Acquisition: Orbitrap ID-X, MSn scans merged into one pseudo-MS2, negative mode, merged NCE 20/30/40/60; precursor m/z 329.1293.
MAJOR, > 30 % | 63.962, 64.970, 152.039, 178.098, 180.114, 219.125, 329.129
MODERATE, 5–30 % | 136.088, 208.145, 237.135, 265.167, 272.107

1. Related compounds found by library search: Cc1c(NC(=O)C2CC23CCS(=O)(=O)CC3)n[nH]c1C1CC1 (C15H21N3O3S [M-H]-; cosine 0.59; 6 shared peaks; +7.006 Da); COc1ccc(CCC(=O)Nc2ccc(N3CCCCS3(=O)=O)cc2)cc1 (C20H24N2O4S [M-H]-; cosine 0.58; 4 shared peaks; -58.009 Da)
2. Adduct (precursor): [M-H]-
3. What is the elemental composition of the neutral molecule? C13H22N4O4S
4. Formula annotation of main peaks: 180.114 C9H14N3O-; 178.098 C9H12N3O-; 152.039 C4H10NO3S-; 64.970 HO2S-; 63.962 O2S-
5. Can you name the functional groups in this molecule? amide, sulfonamide, pyridine
6. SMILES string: CCOCCNS(=O)(=O)c1cccc(N(C)CC(=O)NC)n1
